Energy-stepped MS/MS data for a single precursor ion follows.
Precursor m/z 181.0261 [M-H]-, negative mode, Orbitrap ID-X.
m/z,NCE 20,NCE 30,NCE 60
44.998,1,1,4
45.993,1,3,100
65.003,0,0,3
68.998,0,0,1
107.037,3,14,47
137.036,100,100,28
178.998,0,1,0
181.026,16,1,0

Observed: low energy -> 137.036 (C6H5N2O2-) base peak; high energy -> 45.993 (NO2-) base peak.
What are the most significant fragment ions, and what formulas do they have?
137.036 C6H5N2O2-; 107.037 C6H5NO-; 45.993 NO2-
Q: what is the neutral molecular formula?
C7H6N2O4
What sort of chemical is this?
Benzene and substituted derivatives
Structural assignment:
Nc1ccc([N+](=O)[O-])cc1C(=O)O
Can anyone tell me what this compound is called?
2-AMINO-5-NITROBENZOIC ACID
